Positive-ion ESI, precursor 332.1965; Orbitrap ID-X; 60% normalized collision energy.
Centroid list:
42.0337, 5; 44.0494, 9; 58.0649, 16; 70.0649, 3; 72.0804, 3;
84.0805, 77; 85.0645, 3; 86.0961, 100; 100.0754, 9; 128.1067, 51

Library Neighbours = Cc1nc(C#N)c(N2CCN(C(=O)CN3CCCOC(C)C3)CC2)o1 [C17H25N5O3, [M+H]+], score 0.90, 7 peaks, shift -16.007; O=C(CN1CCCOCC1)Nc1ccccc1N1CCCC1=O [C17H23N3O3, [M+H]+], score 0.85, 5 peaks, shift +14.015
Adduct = [M+H]+
Formula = C18H25N3O3
Fragments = 128.1067 C7H14NO+, 86.0961 C5H12N+, 84.0805 C5H10N+
Smiles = CC1CN(CC(=O)Nc2ccccc2N2CCCC2=O)CCCO1
